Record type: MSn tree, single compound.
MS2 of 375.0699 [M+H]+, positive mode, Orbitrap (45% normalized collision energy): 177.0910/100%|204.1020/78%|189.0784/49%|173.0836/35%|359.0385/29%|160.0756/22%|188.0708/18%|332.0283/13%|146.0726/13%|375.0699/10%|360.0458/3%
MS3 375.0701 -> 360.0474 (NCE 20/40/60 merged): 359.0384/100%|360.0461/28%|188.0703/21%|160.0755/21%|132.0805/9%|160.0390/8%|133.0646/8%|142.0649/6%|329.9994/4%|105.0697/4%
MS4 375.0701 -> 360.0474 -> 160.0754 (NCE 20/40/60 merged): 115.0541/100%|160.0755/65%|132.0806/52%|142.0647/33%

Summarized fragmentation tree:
C18H20BrN2O2+ -(CH3)-> C17H17BrN2O2+ -(C7H7BrNO)-> C10H10NO+
{"formula": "C18H19BrN2O2", "smiles": "COc1cc2c(cc1OC)C(c1ccc(Br)cc1)=NNC(C)C2"}
